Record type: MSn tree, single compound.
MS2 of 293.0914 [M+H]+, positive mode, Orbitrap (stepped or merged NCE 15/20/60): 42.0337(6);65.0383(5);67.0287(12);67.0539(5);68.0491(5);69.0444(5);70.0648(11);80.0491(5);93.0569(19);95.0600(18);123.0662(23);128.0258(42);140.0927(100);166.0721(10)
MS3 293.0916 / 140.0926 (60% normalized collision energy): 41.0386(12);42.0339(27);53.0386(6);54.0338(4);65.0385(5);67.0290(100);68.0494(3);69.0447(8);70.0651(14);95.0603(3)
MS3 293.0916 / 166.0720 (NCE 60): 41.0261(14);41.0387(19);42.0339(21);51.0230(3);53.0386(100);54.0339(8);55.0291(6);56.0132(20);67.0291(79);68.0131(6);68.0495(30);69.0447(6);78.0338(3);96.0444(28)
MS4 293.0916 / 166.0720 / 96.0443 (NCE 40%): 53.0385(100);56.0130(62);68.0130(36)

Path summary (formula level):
C12H14ClN6O+, minus C7H4ClNO gives C5H10N5+
C12H14ClN6O+, minus C6H6ClN gives C6H8N5O+, minus CH2N4 gives C5H6NO+
FORMULA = C12H13ClN6O
SMILES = O=C(Nc1cccc(Cl)c1)NC1(c2nn[nH]n2)CCC1
